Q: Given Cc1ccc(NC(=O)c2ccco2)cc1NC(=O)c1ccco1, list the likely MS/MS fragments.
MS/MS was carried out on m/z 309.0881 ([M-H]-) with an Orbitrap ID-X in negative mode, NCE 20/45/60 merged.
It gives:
- TALL, >30%: 67.0185,241.0620,309.0882
- MEDIUM, 5-30%: 41.0028,49.0078,173.0356
